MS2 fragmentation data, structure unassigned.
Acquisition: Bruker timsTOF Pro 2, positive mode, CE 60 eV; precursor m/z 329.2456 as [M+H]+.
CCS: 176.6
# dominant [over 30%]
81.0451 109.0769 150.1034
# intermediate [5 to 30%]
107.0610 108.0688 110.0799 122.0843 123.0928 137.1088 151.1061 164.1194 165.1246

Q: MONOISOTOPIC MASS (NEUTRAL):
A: 328.2375
Q: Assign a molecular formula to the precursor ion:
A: C18H29N6+
Q: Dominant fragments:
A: 150.1034 C8H12N3+; 109.0769 C6H9N2+; 81.0451 C4H5N2+
Q: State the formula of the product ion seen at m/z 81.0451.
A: C4H5N2+
Q: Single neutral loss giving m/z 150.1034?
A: C10H17N3
Q: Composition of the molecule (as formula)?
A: C18H28N6
Q: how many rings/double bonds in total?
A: 8
Q: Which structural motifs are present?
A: tertiary amine; aniline nitrogen; pyrazole; pyrimidine
Q: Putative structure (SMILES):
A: n1ccc(N2CCCN(Cc3cnn(CC)c3)CC2)nc1C(C)C
Q: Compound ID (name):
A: 1-[(1-ethyl-1H-pyrazol-4-yl)methyl]-4-[2-(propan-2-yl)pyrimidin-4-yl]-1,4-diazepane
